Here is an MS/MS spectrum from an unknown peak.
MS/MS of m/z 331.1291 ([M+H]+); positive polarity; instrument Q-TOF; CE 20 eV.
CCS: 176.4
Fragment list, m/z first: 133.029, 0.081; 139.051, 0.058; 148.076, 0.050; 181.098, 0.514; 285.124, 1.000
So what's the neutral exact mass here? 330.1216
Formula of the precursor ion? C17H19N2O5+
Annotate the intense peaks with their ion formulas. 285.124 C16H17N2O3+, 181.098 C9H13N2O2+, 148.076 C9H10NO+, 139.051 C6H7N2O2+, 133.029 C8H5O2+
Assignment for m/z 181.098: C9H13N2O2+
What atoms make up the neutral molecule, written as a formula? C17H18N2O5
Degree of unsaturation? 10
Functional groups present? carboxylic acid, amide, benzene ring
Which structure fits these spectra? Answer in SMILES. CC(C)c1cc(C(=O)N2CCOc3ccccc3C2C(=O)O)on1
Best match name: 4-[3-(propan-2-yl)-1,2-oxazole-5-carbonyl]-2,3,4,5-tetrahydro-1,4-benzoxazepine-5-carboxylic acid
